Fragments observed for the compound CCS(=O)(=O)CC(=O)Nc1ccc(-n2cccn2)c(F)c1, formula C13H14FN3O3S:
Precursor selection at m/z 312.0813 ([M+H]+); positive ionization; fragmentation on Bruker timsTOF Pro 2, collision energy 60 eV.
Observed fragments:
122.041 <220>,
123.049 <172>,
143.061 <185>,
149.052 <497>,
150.059 <429>,
163.067 <568>,
164.051 <166>,
170.072 <273>,
177.071 <377>,
190.078 <999>,
191.062 <170>,
218.073 <906>
CCS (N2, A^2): 173.8
